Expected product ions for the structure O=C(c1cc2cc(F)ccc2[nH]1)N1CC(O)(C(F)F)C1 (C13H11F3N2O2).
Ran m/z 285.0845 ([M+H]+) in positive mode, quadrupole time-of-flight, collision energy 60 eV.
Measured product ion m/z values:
**++ (5-30%)** 100.020 [C4H3FNO+]; 162.035 [C9H5FNO+]
**+++ (>30%)** 107.030 [C4H5F2O+]; 134.041 [C8H5FN+]
